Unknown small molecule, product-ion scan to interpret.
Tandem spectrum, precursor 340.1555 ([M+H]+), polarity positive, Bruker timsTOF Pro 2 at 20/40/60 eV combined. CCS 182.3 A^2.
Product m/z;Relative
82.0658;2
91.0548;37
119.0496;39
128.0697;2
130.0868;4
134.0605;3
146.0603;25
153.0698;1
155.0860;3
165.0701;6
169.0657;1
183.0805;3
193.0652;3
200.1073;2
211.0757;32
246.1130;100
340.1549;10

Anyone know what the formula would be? C20H21NO4. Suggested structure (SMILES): O=C(O)C1CCN(C(=O)c2ccccc2COc2ccccc2)CC1.
